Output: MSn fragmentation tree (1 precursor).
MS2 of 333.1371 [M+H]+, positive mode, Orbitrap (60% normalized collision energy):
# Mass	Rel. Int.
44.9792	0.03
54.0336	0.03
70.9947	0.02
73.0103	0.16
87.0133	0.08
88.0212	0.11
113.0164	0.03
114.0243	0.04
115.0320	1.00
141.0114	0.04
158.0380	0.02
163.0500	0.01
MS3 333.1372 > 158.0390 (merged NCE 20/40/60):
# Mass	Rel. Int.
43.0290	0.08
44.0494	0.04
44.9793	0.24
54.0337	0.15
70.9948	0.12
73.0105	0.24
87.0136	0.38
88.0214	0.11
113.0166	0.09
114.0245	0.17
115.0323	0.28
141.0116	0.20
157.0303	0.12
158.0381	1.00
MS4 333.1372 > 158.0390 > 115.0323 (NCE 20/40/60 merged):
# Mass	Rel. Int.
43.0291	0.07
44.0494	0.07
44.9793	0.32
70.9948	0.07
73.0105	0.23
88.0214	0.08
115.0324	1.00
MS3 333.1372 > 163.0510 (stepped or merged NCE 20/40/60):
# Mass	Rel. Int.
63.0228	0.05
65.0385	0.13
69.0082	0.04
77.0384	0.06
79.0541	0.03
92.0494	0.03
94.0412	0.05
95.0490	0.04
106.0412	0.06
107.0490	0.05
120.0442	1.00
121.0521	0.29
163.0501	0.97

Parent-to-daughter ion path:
C16H21N4O2S+ -(C11H13NO)-> C5H8N3OS+ -(CHNO)-> C4H7N2S+
C16H21N4O2S+ -(C8H14N2S)-> C8H7N2O2+
1. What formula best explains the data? C16H20N4O2S
2. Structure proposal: CCCCOc1ccc(C=NNC(=O)c2sc(N)nc2C)cc1
